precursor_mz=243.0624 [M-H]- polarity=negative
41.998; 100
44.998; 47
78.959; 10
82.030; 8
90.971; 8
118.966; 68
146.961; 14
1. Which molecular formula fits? C9H12N2O6
2. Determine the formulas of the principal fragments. 41.998 CNO-
3. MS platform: Orbitrap ID-X
4. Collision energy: NCE 60%
